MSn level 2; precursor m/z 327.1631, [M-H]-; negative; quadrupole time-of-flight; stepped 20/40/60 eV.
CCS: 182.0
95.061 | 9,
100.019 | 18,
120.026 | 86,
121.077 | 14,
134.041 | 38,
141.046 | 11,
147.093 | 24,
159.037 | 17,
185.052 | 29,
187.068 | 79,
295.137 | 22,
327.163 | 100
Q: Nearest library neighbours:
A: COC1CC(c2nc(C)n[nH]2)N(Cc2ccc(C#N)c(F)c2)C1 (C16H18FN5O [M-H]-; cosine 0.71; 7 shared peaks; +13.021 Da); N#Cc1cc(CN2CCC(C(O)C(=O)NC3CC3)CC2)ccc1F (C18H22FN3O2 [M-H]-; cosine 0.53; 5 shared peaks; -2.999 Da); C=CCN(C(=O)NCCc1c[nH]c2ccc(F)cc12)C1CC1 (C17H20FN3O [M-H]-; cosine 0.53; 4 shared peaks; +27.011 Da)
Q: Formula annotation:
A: C18H21FN4O
Q: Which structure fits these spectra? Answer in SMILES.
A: COC1CC(c2nc(C)c(C)[nH]2)N(Cc2ccc(C#N)c(F)c2)C1
